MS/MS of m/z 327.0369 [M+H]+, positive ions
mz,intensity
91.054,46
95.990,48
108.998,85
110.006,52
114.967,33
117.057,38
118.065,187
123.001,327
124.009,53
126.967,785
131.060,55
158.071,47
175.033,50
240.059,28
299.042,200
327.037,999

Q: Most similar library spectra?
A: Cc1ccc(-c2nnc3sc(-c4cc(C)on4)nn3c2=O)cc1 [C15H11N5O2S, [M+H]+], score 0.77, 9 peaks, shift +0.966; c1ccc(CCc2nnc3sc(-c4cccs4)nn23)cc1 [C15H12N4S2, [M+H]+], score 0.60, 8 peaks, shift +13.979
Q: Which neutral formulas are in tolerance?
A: C15H10N4OS2 (+0.1 ppm), C7H11F5N4OS2 (+0.6 ppm), C10H2F4N8O (+2.6 ppm), C19H9ClF2O (-4.2 ppm), C12H8F6N2S (-5.0 ppm); 54 CHNOPSFCl formulas within 5 ppm
Q: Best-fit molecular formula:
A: C15H10N4OS2
Q: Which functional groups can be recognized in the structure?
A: benzene ring, thiophene
Q: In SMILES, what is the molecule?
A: Cc1ccc(-c2nnc3sc(-c4cccs4)nn3c2=O)cc1
Q: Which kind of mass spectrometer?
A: Orbitrap ID-X
Q: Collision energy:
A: stepped or merged NCE 20/45/60
